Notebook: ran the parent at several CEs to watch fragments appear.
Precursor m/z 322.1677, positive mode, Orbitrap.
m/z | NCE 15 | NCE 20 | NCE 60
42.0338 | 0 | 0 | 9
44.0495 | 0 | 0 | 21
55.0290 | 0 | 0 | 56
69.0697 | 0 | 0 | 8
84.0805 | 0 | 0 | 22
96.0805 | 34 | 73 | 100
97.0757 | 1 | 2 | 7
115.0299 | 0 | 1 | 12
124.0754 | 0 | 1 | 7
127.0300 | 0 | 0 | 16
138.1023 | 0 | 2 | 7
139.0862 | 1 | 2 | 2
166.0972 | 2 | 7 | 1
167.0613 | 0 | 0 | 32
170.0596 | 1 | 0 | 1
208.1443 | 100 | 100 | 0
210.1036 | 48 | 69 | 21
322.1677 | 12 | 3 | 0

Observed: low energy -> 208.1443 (C11H18N3O+) base peak; high energy -> 96.0805 (C6H10N+) base peak.
{"adduct": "[M+H]+", "fragments": "210.1036 C10H13FN3O+, 208.1443 C11H18N3O+, 167.0613 C8H8FN2O+, 127.0300 C5H4FN2O+, 115.0299 C4H4FN2O+, 96.0805 C6H10N+, 84.0805 C5H10N+, 55.0290 C2H3N2+", "formula": "C15H20FN5O2", "smiles": "CC(C)c1noc(CN2CCC(Oc3ncc(F)cn3)CC2)n1"}
